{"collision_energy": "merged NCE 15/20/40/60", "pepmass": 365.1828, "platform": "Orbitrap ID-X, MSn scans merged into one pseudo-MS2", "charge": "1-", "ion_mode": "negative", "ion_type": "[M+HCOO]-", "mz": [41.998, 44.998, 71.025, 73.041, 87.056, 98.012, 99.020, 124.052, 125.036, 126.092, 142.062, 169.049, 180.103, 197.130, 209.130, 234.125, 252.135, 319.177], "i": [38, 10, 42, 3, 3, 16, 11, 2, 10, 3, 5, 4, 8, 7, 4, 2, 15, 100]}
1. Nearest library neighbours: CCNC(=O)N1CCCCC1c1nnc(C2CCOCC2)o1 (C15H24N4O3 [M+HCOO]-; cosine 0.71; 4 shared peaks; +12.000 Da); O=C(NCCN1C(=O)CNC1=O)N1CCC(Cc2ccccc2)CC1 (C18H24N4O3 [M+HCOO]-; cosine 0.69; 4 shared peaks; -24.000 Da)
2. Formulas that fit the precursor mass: C16H24N4O3 (-0.8 ppm), C11H25ClN8O (+1.9 ppm), C11H24F4N4O2 (+3.3 ppm), C9H21FN10O2 (+4.1 ppm), C16H27ClF2N2 (+4.7 ppm); 11 CHNOPSFCl formulas within 5 ppm
3. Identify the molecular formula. C16H24N4O3
4. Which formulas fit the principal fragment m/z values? 319.177 C16H23N4O3-; 71.025 C2H3N2O-; 41.998 CNO-
5. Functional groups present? amide
6. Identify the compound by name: 2-(cyclohexylformamido)-N-[(3-cyclopropyl-1,2,4-oxadiazol-5-yl)methyl]propanamide
7. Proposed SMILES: CC(NC(=O)C1CCCCC1)C(=O)NCc1nc(C2CC2)no1
